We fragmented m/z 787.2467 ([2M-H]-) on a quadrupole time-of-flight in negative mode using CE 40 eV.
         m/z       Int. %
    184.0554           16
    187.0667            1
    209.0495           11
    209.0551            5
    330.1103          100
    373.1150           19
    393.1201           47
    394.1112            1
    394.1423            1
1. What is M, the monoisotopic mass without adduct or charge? 394.1275
2. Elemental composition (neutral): C18H20F2N4O2S
3. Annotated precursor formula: C36H39F4N8O4S2-
4. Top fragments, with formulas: 184.0554 C7H10N3OS-
5. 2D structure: O=C(Nc1nnc(C2CCOCC2)s1)NC1(c2c(F)cccc2F)CCC1
